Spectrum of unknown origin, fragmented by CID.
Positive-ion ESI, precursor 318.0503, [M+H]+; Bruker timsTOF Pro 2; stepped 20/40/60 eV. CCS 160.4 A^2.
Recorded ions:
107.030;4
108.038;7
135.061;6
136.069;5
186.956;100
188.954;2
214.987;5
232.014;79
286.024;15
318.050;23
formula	C13H17BrFNO2
smiles	O=C(CCOC)NCCCc1ccc(Br)cc1F
name	N-[3-(4-bromo-2-fluorophenyl)propyl]-3-methoxypropanamide
